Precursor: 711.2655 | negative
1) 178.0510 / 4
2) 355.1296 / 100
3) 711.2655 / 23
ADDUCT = [2M-H]-
FORMULA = C19H20N2O5
FRAGMENTS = 355.1296 C19H19N2O5-; 178.0510 C9H8NO3-
SMILES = Cc1cccc(N2CC(C(=O)NCc3ccc(C(=O)O)o3)CC2=O)c1C
INSTRUMENT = Bruker timsTOF Pro 2
COLLISION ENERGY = 20 eV
CCS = 261.2
